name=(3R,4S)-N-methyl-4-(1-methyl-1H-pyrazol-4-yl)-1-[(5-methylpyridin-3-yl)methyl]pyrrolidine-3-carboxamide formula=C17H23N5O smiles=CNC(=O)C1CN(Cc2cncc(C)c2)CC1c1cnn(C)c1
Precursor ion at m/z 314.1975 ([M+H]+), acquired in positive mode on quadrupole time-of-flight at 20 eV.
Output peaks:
314.1982 999 C17H24N5O+
108.0816 850 C7H10N+
207.1248 294 C10H15N4O+
106.0658 70 C7H8N+
283.1554 65 C16H19N4O+
150.1031 25 C8H12N3+
148.0879 22 C8H10N3+
CCS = 180.5
